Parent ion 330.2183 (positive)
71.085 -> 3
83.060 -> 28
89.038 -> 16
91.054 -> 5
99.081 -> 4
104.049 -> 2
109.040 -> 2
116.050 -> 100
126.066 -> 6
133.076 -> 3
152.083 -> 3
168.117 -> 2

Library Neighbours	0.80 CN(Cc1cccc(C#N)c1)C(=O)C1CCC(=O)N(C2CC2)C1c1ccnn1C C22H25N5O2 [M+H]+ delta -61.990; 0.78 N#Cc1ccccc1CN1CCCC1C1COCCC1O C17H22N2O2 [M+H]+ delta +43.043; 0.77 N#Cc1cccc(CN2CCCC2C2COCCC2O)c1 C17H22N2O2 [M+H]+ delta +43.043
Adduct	[M+H]+
Neutral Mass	329.2103
Formula	C19H27N3O2
Smiles	c1cc(CN(C(=O)CNC(=O)CC(C)(C)C)C(C)C)ccc1C#N
Instrument	Bruker timsTOF Pro 2
Collision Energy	60 eV
Ccs	186.4
